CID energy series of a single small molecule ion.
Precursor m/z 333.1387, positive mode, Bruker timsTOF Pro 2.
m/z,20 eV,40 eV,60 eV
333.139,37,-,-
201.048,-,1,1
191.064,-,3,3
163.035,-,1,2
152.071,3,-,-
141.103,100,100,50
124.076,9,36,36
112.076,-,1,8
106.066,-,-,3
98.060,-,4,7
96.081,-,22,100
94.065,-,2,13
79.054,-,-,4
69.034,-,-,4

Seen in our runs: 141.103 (C7H13N2O+) tops the low-energy scan, 96.081 (C6H10N+) tops the high-energy scan.
Question: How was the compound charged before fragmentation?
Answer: [M+H]+
Question: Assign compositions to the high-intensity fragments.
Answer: 141.103 C7H13N2O+; 124.076 C7H10NO+; 96.081 C6H10N+; 94.065 C6H8N+
Question: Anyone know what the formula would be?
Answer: C16H20N4O2S
Question: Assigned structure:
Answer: CC(C(=O)Nc1sc2c(c1C#N)CCC2)N1CCC(C(N)=O)C1
Question: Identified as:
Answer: 1-[1-({3-cyano-4H,5H,6H-cyclopenta[b]thiophen-2-yl}carbamoyl)ethyl]pyrrolidine-3-carboxamide
